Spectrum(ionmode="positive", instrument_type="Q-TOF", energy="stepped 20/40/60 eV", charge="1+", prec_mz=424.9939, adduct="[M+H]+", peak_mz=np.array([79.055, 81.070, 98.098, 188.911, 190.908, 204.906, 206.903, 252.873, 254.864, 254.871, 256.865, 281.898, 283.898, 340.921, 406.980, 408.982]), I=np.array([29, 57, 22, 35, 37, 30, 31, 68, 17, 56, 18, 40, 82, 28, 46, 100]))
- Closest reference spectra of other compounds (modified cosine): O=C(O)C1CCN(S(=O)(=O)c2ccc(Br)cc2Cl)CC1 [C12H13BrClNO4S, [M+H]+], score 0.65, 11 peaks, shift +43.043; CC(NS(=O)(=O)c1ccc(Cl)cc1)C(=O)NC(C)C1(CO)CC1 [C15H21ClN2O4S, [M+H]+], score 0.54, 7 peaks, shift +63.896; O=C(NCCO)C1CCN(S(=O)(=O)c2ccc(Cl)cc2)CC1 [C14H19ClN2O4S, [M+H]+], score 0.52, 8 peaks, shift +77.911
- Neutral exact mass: 423.9859
- What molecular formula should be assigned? C14H18BrClN2O4S
- What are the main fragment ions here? 406.980 C14H17BrClN2O3S+, 283.898 C9H3BrNO3S+, 281.898 C7H6BrClNO2S+, 252.873 C6H3BrClO2S+, 81.070 C6H9+
- Annotated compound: 4-bromo-2-chloro-N-[2-(4-hydroxy-4-methylpiperidin-1-yl)-2-oxoethyl]benzene-1-sulfonamide
- Structure, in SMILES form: CC1(O)CCN(C(=O)CNS(=O)(=O)c2ccc(Br)cc2Cl)CC1
